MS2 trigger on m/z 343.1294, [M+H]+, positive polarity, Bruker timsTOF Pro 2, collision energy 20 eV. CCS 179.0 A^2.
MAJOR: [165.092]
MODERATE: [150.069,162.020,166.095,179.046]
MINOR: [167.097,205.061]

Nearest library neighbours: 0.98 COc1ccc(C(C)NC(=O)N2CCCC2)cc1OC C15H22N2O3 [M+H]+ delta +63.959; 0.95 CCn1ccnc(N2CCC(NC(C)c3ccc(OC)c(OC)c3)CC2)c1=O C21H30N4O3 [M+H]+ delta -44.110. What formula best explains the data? C18H18N2O5. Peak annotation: 179.046 C8H7N2O3+, 165.092 C10H13O2+, 162.020 C8H4NO3+. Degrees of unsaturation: 11. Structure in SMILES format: O=C(NC(C)c1cc(OC)ccc1OC)c1ncoc1-c1ccco1.
